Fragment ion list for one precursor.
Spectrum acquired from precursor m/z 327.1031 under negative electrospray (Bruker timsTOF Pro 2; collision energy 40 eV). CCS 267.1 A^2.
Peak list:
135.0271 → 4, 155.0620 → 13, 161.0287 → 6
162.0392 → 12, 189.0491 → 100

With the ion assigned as [M-H]-, the free molecule has mass 327.1031 + 1.0073 = 328.1104.
Accurate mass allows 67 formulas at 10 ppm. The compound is C15H16N6OS (-0.8 ppm, 11 rings plus double bonds).
Fragments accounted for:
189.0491 C10H9N2S-, loss of C5H6N4O
162.0392 C9H8NS-, loss of C6H7N5O
Annotated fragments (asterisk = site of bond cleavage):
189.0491 *Nc1ncc(-c2ccccc2C)s1
162.0392 *c1ncc(-c2ccccc2*)s1
Pretty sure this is Cc1ccccc1-c1cnc(NC(=O)NCc2ncnn2C)s1 - formula checks out as C15H16N6OS.
Closely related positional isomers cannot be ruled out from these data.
